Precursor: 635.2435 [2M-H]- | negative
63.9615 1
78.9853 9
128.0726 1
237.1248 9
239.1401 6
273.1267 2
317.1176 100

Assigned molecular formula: C13H22N2O5S
Fragment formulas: 317.1176 C13H21N2O5S-, 239.1401 C12H19N2O3-, 237.1248 C12H17N2O3-, 78.9853 CH3O2S-
What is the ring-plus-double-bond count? 4
Moieties: carboxylic acid, amide, sulfonamide, piperidine
Which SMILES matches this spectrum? C1CCCN(S(C)(=O)=O)C1C(=O)N1CCCC(C(=O)O)C1
Instrument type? Bruker timsTOF Pro 2
CE: 20/40/60 eV combined
CCS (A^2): 240.5
